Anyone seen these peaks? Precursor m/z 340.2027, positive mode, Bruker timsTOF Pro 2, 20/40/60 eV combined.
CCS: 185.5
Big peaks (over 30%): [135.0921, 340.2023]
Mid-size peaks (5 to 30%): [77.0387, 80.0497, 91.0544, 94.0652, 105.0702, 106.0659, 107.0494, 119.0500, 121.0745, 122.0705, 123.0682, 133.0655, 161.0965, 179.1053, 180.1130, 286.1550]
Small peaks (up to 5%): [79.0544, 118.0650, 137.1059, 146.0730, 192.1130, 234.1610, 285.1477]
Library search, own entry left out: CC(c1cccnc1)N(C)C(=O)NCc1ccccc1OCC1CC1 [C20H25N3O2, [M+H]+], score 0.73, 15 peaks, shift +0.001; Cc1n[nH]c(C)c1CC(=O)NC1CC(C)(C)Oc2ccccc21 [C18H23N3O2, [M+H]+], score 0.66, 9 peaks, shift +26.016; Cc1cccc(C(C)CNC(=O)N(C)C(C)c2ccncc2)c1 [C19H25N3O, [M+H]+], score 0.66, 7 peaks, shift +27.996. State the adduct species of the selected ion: [M+H]+. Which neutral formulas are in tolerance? C13H25N9S (+0.2 ppm), C20H25N3O2 (+2.2 ppm), C15H26ClN7 (+4.7 ppm), C12H30ClN7S (-5.2 ppm); 29 CHNOPSFCl formulas within 10 ppm. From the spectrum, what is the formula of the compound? C20H25N3O2. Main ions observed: 286.1550 C16H20N3O2+; 161.0965 C11H13O+; 135.0921 C8H11N2+; 133.0655 C9H9O+; 80.0497 C5H6N+. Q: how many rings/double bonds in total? 10. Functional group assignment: urea, benzene ring, pyridine. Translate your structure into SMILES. CC(c1ccncc1)N(C)C(=O)NCc1ccccc1OCC1CC1.
